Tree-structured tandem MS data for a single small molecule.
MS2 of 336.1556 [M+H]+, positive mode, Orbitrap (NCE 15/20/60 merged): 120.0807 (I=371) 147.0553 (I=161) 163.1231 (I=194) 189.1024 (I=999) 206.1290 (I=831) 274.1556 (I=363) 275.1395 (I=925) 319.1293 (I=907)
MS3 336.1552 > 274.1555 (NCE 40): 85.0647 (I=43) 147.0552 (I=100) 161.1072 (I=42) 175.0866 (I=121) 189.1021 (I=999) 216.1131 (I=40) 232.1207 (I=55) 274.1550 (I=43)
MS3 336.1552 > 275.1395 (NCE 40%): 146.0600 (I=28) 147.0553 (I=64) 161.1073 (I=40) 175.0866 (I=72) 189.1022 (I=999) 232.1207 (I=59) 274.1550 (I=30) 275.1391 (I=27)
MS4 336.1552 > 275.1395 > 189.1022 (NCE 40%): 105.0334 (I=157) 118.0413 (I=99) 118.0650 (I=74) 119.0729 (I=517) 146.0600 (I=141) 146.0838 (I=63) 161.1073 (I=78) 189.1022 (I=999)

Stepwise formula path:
C16H22N3O5+ -(CH2O3)-> C15H20N3O2+
C16H22N3O5+ -(CH3NO2)-> C15H19N2O3+ -(C4H6O2)-> C11H13N2O+
formula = C16H21N3O5
smiles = C(=O)(O)C(C)(OC)C(=O)N1CCN(c2ccc(C(N)=O)cc2)CC1
